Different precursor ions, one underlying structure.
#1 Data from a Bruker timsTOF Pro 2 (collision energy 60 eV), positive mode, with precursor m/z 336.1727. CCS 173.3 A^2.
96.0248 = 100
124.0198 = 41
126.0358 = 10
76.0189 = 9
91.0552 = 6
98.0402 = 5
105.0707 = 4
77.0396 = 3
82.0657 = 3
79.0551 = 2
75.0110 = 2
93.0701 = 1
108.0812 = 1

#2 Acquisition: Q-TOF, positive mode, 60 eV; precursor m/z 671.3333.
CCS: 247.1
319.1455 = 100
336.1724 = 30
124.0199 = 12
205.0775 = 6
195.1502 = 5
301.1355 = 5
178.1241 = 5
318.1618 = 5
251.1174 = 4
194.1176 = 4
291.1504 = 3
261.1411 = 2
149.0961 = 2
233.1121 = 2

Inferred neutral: 335.1654 from 336.1727 as [M+H]+, 335.1630 from 671.3333 as [2M+H]+
Which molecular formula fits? C17H22FN3O3. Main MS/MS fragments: from the [2M+H]+ precursor, 319.1455 C17H20FN2O3+, 291.1504 C16H20FN2O2+, 251.1174 C16H15N2O+, 205.0775 C11H10FN2O+, 194.1176 C11H16NO2+. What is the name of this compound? (2R,3R)-2-{[1-(5-fluoropyridine-3-carbonyl)piperidin-4-yl]methyl}oxolane-3-carboxamide. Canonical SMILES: NC(=O)C1CCOC1CC1CCN(C(=O)c2cncc(F)c2)CC1.
